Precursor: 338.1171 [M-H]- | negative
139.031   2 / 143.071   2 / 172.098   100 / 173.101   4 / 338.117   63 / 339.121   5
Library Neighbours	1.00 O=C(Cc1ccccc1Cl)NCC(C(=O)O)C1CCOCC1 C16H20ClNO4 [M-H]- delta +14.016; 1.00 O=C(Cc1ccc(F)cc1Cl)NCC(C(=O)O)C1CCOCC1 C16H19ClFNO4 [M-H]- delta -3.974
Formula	C17H22ClNO4
Precursor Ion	C17H21ClNO4-
Smiles	Cc1cccc(CC(=O)NCC(C(=O)O)C2CCOCC2)c1Cl
Instrument	Bruker timsTOF Pro 2
Collision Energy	stepped 20/40/60 eV
Ccs	180.9
